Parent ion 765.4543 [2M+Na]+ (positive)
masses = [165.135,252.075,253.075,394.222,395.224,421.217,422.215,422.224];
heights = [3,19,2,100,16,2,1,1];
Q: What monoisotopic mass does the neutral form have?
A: 371.2321
Q: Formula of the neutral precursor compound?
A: C20H29N5O2
Q: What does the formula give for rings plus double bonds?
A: 9
Q: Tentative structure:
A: CC(CNC(=O)N1CCC(CN(C)C)CC1)c1nc(-c2ccccc2)no1
Q: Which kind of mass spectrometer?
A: Bruker timsTOF Pro 2
Q: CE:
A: 40 eV
Q: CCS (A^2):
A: 273.2
